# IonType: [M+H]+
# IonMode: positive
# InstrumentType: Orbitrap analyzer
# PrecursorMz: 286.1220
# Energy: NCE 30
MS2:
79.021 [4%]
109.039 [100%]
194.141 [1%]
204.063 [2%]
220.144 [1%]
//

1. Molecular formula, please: C12H19N3O3S
2. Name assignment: N-(1,1-dioxo-1lambda6-thiolan-3-yl)-1-methyl-N-propyl-1H-pyrazole-5-carboxamide
3. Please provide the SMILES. CCCN(C(=O)c1ccnn1C)C1CCS(=O)(=O)C1
